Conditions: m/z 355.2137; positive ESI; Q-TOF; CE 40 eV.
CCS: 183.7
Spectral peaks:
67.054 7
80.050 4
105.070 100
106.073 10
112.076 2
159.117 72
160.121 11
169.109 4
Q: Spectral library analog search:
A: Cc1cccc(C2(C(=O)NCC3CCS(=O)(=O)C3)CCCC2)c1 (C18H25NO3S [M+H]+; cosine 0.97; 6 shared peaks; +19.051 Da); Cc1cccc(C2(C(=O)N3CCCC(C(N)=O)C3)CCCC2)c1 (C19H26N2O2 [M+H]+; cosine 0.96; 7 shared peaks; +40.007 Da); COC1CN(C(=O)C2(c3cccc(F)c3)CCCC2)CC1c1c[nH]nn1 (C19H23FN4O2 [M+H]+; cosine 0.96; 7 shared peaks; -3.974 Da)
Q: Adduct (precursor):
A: [M+H]+
Q: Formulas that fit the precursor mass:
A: C11H28FN8O2P (+2.1 ppm), C20H26N4O2 (+2.4 ppm), C19H31ClN2O2 (-2.8 ppm), C18H25F3N4 (+9.3 ppm); 38 CHNOPSFCl formulas within 10 ppm
Q: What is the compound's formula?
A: C20H26N4O2
Q: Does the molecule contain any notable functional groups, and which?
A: amide, methoxy, benzene ring, pyrrolidine
Q: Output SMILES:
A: COC1CN(C(=O)C2(c3cccc(C)c3)CCCC2)CC1c1c[nH]nn1
